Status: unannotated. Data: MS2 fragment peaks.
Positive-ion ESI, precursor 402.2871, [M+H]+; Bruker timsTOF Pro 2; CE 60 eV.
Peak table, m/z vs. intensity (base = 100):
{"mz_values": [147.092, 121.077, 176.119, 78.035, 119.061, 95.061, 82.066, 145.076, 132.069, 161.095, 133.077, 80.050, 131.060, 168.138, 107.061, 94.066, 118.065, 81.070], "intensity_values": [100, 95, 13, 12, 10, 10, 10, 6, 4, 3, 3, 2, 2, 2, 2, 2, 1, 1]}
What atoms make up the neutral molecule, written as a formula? C22H35N5O2. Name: N-[2,2-dimethyl-3-(morpholin-4-yl)cyclobutyl]-3-[4-(pyridin-2-yl)piperazin-1-yl]propanamide. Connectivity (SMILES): CC1(C)C(NC(=O)CCN2CCN(c3ccccn3)CC2)CC1N1CCOCC1.
